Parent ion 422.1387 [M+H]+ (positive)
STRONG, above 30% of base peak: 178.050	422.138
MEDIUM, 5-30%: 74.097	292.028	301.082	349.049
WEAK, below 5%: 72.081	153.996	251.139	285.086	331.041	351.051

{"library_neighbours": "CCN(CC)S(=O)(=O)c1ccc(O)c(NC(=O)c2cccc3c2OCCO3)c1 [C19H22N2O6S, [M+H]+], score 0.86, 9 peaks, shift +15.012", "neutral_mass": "421.1308", "candidate_formulas": "C19H23N3O6S (+1.6 ppm), C15H22F2N5O5P (-2.9 ppm), C11H26F2N7O2PS2 (+4.5 ppm); 179 CHNOPSFCl formulas within 10 ppm", "formula": "C19H23N3O6S", "smiles": "CCN(CC)S(=O)(=O)c1ccc(O)c(NC(=O)c2cccc(OCC(N)=O)c2)c1", "name": "3-(carbamoylmethoxy)-N-[5-(diethylsulfamoyl)-2-hydroxyphenyl]benzamide", "instrument": "Bruker timsTOF Pro 2", "collision_energy": "20 eV", "ccs": "189.6"}
